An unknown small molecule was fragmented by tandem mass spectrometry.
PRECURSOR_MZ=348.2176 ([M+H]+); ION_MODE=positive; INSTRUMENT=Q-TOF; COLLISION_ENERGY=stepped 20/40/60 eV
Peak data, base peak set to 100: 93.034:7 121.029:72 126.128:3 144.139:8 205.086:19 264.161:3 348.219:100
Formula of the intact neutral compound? C20H29NO4. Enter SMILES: CC(C)C1(CO)CCN(C(=O)c2ccc(OC3CCOCC3)cc2)C1.
